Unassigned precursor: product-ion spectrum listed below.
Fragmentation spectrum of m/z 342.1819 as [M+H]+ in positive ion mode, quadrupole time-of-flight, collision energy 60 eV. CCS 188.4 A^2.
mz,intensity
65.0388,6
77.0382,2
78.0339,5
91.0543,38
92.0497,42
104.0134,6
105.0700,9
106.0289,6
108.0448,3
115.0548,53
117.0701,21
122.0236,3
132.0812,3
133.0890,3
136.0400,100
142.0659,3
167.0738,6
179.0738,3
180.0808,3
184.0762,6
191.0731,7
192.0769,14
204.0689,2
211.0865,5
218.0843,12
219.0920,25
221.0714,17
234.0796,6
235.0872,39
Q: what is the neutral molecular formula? C19H23N3O3. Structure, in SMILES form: O=C(OC)c1cccc(C(=O)NCC(c2ccc(C)cc2)N(C)C)n1. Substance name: methyl 6-{[2-(dimethylamino)-2-(4-methylphenyl)ethyl]carbamoyl}pyridine-2-carboxylate.
